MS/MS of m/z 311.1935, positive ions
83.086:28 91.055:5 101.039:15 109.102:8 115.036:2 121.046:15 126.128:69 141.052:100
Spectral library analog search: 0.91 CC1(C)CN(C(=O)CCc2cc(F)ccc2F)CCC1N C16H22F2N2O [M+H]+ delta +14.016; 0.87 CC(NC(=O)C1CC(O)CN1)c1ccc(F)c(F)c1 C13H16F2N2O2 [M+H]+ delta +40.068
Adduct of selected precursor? [M+H]+
Which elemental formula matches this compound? C17H24F2N2O
Precursor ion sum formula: C17H25F2N2O+
Proposed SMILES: CC(NC(=O)C(N)CC1CCCCC1)c1ccc(F)c(F)c1
MS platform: Bruker timsTOF Pro 2
Collision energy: 40 eV
CCS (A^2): 180.1
